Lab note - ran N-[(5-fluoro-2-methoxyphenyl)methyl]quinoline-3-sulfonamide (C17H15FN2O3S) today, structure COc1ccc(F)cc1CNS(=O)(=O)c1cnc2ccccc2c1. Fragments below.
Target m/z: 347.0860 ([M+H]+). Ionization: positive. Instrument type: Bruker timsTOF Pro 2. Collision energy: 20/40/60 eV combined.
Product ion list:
83.0298 8 C5H4F+
91.0548 3
103.0548 4
109.0454 52 C7H6F+
111.0611 5 C7H8F+
117.0578 5 C8H7N+
118.0659 12
128.0499 3 C9H6N+
129.0578 13 C9H7N+
130.0657 35 C9H8N+
139.0507 37
145.0526 3
146.0607 18
154.0670 100 C8H9FNO+
194.0276 14 C9H8NO2S+
347.0864 94 C17H16FN2O3S+
CCS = 169.1
